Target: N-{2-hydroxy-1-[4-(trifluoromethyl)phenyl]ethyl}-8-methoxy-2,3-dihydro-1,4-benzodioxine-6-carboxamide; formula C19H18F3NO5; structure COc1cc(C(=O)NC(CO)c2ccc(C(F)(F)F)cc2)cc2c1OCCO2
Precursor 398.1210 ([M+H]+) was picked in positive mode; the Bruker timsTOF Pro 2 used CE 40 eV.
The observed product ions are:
s above 30% of base peak:
193.050 [C10H9O4+]
m 5-30%:
165.055 [C9H9O3+], 167.070 [C9H11O3+]
w below 5%:
137.024
Ion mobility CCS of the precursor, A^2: 195.3
